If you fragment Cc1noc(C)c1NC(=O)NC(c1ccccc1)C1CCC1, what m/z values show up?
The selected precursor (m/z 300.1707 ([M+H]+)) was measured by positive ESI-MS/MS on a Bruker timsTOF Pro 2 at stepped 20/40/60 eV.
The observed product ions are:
        mz      I [%] assignment
   156.077          6 C6H10N3O2+
   145.102         27    C11H13+
    91.054        100      C7H7+
    72.045          5
    67.054          4      C5H7+
    65.039          2      C5H5+
